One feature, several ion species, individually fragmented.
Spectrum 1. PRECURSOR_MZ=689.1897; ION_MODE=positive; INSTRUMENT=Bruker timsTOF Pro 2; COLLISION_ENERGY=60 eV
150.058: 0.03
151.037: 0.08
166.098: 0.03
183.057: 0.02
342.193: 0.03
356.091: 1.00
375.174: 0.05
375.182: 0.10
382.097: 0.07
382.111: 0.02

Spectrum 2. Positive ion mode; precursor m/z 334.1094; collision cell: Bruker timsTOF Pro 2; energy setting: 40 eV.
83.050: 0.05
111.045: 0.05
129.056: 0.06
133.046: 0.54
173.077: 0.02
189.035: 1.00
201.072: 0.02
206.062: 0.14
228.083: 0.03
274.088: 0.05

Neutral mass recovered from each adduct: 333.1002 from 689.1897 as [2M+Na]+; 333.1021 from 334.1094 as [M+H]+.
FORMULA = C17H16FNO5
FRAGMENTS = from the [2M+Na]+ precursor, 356.091 C17H16FNNaO5+, 151.037 C6H8NaO3+
SMILES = O=C(O)CC1(NC(=O)c2ccc(-c3ccc(F)cc3)o2)CCOC1
